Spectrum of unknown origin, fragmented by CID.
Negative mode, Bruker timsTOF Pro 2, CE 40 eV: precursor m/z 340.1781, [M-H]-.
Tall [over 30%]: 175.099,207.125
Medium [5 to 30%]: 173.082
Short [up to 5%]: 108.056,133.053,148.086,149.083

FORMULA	C18H23N5O2
SMILES	COC1CC(c2nc(C3CC3)n[nH]2)N(C(=O)Cc2ccc(C)nc2)C1
